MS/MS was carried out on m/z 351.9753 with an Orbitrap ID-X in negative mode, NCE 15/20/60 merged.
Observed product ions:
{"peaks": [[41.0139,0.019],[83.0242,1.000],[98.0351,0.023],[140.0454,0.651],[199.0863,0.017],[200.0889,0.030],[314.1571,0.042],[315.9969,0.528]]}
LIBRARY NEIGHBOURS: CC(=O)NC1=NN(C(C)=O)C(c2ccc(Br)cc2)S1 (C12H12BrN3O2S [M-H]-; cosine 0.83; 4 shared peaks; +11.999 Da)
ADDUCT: [M+Cl]-
NEUTRAL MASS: 317.0059
FORMULA: C11H12ClN3O2S2
SMILES: CC(=O)NC1=NN(C(C)=O)C(C)(c2ccc(Cl)s2)S1
